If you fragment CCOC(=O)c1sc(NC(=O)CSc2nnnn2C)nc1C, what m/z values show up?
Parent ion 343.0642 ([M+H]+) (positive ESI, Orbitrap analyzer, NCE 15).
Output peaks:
101.017=0.110 157.018=0.390[C4H5N4OS+] 187.054=0.087[C7H11N2O2S+] 204.015=0.064 217.010=0.070 231.026=1.000[C8H11N2O2S2+] 259.021=0.613[C9H11N2O3S2+] 343.064=0.459[C11H15N6O3S2+]
